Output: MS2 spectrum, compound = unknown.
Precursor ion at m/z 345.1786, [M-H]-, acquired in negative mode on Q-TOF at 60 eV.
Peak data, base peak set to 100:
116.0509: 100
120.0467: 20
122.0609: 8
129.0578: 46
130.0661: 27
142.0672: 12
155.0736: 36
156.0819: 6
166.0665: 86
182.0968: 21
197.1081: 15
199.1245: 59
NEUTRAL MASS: 346.1857
PRECURSOR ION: C20H23F2N2O-
FRAGMENTS: 199.1245 C13H15N2-; 182.0968 C13H12N-; 166.0665 C12H8N-; 155.0736 C11H9N-; 130.0661 C9H8N-; 129.0578 C9H7N-; 120.0467 C7H6NO-; 116.0509 C8H6N-
FORMULA: C20H24F2N2O
RDBE: 9
GROUPS: amide, benzene ring, indole, piperidine
SMILES: O=C(C1CCCC(F)(F)C1)N1CCCCC1c1cc2ccccc2[nH]1
NAME: 2-[1-(3,3-difluorocyclohexanecarbonyl)piperidin-2-yl]-1H-indole
